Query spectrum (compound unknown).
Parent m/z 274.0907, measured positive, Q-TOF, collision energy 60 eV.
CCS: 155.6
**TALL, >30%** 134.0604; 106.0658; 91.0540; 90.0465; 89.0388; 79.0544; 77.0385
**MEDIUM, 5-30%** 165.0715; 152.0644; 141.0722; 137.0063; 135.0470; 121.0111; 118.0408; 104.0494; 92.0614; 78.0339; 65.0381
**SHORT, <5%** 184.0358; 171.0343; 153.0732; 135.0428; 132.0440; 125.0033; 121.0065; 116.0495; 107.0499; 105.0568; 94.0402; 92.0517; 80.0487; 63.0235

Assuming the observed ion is [M+H]+, M is 274.0907 - 1.0073 = 273.0834 Da.
Of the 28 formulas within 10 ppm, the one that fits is C15H15NO2S (+3.9 ppm, RDBE 9).
Annotated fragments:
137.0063 C7H5OS+, loss of C8H11NO
134.0604 C8H8NO+, loss of C7H8OS
106.0658 C7H8N+, loss of C8H8O2S
92.0614 C7H8+, loss of C8H8NO2S
91.0540 C7H7+, loss of C8H9NO2S; benzyl/tropylium
90.0465 C7H6+, loss of C8H10NO2S
89.0388 C7H5+, loss of C8H11NO2S
79.0544 C6H7+, loss of C9H9NO2S
77.0385 C6H5+, loss of C9H11NO2S; phenyl
Pieces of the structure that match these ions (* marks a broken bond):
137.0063 *Sc1cccc(OC)c1
134.0604 *Cc1cccc(C(N)=O)c1
92.0614 *Cc1cccc(*)c1
91.0540 *Cc1cccc(*)c1
Pretty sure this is C(N)(=O)c1cccc(CSc2cccc(OC)c2)c1 - formula checks out as C15H15NO2S.
